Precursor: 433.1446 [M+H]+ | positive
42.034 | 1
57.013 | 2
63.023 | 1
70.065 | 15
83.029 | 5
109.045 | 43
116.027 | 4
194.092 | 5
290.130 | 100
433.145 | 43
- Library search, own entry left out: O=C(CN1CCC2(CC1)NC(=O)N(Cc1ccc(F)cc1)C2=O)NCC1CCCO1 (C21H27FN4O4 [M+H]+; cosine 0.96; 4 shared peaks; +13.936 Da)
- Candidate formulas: C30H16N4 (-0.4 ppm), C18H23ClF2N4O4 (-0.6 ppm), C19H21FN6O3S (-1.5 ppm), C12H24ClF2N8O3P (+1.8 ppm), C12H26FN6O6PS (+3.9 ppm); 111 CHNOPSFCl formulas within 5 ppm
- Top-ranked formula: C19H21FN6O3S
- Give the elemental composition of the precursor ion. C19H22FN6O3S+
- Identify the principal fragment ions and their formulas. 290.130 C15H17FN3O2+; 194.092 C9H12N3O2+; 116.027 C3H6N3S+; 109.045 C7H6F+; 70.065 C4H8N+
- Which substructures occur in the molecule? amide; imide; tertiary amine; urea; benzene ring; piperidine; aryl fluoride
- In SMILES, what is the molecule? c1cc(F)ccc1CN1C(=O)NC2(CCN(CC(=O)Nc3nnc(C)s3)CC2)C1=O
- Instrument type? Orbitrap ID-X, MSn scans merged into one pseudo-MS2
- Collision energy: stepped or merged NCE 20/30/40/60
